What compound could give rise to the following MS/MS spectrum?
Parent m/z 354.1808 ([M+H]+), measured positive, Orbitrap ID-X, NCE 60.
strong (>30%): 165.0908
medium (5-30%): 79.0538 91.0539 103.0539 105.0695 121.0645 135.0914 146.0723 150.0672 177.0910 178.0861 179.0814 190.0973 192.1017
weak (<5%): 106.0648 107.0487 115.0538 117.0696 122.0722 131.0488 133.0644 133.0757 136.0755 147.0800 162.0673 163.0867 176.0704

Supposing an [M+H]+ ion, M works out to 354.1808 - 1.0073 = 353.1735 Da.
A 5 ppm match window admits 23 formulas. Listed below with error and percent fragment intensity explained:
C20H23N3O3 -1.2 ppm, 100%
C15H24ClN7O +1.2 ppm, 100%
C14H24N7O2P +1.7 ppm, 100%
C13H23N9OS -3.1 ppm, 100%
C13H20FN9O2 +3.2 ppm, 100%
Result: C20H23N3O3 (-1.2 ppm, RDBE 11). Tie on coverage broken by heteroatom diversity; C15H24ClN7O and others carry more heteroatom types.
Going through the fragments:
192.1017 C11H14NO2+, loss of C9H10N2O
177.0910 C11H13O2+, loss of C9H11N3O
165.0908 C10H13O2+, loss of C10H11N3O
135.0914 C8H11N2+, loss of C12H13NO3
121.0645 C8H9O+, loss of C12H15N3O2; methoxybenzyl
105.0695 C8H9+, loss of C12H15N3O3
79.0538 C6H7+, loss of C14H17N3O3
Pieces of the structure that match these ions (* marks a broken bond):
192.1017 *N1CCc2cc(OC)c(OC)cc2C1
177.0910 *CCc1cc(OC)c(OC)cc1C*
135.0914 *c1cc2c(nn1)CCCC2
Final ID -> COc1cc2c(cc1OC)CN(C(=O)c1cc3c(nn1)CCCC3)CC2 | C20H23N3O3
